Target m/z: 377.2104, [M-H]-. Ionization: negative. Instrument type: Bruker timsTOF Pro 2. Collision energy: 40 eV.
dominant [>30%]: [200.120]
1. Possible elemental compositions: C20H39ClS2 (-1.3 ppm), C21H26N6O (+2.3 ppm), C23H32F2S (-4.2 ppm), C19H36FO2PS (+5.1 ppm); 45 CHNOPSFCl formulas within 10 ppm
2. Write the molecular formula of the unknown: C21H26N6O
3. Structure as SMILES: Cc1nc(C(=O)Nc2cnc(C(C)(C)C)nc2)nn1-c1ccccc1C(C)C
4. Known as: N-(2-tert-butylpyrimidin-5-yl)-5-methyl-1-[2-(propan-2-yl)phenyl]-1H-1,2,4-triazole-3-carboxamide
